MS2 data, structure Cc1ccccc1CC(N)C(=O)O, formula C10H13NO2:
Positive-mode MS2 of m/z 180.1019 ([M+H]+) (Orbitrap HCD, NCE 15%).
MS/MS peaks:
180.1019 ; intensité 17 <C10H14NO2+>
163.0753 ; intensité 12 <C10H11O2+>
145.0646 ; intensité 18 <C10H9O+>
134.0962 ; intensité 100 <C9H12N+>
121.0646 ; intensité 3 <C8H9O+>
117.0697 ; intensité 5 <C9H9+>
